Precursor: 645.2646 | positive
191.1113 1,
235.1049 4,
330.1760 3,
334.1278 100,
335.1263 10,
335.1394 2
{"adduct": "[2M+Na]+", "formula": "C16H17N5O2", "instrument": "Bruker timsTOF Pro 2", "collision_energy": "20 eV", "ccs": "238.9"}
